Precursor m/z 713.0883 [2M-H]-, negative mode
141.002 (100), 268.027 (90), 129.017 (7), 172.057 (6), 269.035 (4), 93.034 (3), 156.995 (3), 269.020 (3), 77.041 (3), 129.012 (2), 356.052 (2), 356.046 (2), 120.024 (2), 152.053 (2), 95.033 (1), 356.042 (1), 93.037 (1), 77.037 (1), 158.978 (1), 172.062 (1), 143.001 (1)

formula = C15H13F2NO5S
precursor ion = C30H25F4N2O10S2-
smiles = O=C(O)c1cccc(S(=O)(=O)N(CCO)c2ccc(F)cc2F)c1
instrument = Bruker timsTOF Pro 2
collision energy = 60 eV
ccs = 242.9
